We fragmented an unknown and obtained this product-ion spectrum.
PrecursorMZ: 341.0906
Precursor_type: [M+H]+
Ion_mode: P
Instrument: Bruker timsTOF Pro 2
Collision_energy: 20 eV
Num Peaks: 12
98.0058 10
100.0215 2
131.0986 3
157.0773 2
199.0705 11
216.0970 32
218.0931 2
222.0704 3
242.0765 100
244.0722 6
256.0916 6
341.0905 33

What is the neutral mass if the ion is [M+H]+? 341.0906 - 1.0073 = 340.0833 Da.
97 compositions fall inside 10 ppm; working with C14H17FN4OS2 (+1.6 ppm; RDBE 8).
Going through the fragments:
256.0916 C11H15FN3OS+, loss of C3H3NS
242.0765 C10H13FN3OS+, loss of C4H5NS
216.0970 C9H15FN3S+, loss of C5H3NOS
199.0705 C9H12FN2S+, loss of C5H6N2OS
98.0058 C4H4NS+, loss of C10H14FN3OS
Give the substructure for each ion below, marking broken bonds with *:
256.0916 *CN1CC(F)CC1CNC(=O)Nc1ccsc1
216.0970 *NCC1CC(F)CN1Cc1nccs1
199.0705 *CC1CC(F)CN1Cc1nccs1
It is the C14H17FN4OS2 compound drawn as O=C(NCC1CC(F)CN1Cc1nccs1)Nc1ccsc1.
